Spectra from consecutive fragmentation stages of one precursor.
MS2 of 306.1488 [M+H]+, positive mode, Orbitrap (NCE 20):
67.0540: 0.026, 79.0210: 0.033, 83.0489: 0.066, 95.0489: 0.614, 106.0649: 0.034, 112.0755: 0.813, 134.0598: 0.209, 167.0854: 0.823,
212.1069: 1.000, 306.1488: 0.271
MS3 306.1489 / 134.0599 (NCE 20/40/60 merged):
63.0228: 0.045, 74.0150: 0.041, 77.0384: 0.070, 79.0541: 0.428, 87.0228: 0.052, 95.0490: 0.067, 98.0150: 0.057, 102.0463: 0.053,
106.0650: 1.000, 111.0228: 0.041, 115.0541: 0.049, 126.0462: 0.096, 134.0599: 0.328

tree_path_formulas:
C20H20NO2+, minus C12H12O gives C8H8NO+
Elemental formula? C20H19NO2
Structure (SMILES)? O=C(NCCc1ccoc1)C(c1ccccc1)c1ccccc1
